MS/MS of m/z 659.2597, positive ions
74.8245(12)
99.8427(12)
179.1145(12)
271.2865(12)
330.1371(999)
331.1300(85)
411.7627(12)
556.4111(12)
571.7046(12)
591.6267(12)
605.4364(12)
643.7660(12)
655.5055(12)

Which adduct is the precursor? [2M+H]+. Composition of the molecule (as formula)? C19H15N5O. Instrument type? Bruker timsTOF Pro 2. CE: 20 eV. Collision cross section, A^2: 292.1.
